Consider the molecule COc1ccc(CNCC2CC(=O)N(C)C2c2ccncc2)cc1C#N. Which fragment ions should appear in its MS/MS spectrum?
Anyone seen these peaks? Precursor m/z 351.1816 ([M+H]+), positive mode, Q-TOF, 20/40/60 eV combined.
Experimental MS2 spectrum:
135.0925 999
178.0983 581
92.0501 246
351.1821 90
174.0915 64
123.0921 59
229.0972 37
129.0700 32
94.0655 22
Ion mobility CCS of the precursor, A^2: 188.2
